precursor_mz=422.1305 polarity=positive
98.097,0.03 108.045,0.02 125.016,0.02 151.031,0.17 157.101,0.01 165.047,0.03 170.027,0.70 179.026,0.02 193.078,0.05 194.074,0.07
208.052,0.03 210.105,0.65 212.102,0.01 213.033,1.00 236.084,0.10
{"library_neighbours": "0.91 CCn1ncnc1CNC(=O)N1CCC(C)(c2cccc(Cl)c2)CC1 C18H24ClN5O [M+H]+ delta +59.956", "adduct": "[M+H]+", "neutral_mass": "421.1227", "formula": "C20H24ClN3O3S", "precursor_ion": "C20H25ClN3O3S+", "fragments": "213.033 C8H9N2O3S+; 210.105 C12H17ClN+; 170.027 C7H8NO2S+", "rdbe": "10", "smiles": "c1cnc(CNC(=O)N2CCC(C)(c3ccc(Cl)cc3)CC2)c(S(C)(=O)=O)c1", "instrument": "Bruker timsTOF Pro 2", "collision_energy": "40 eV", "ccs": "195.9"}
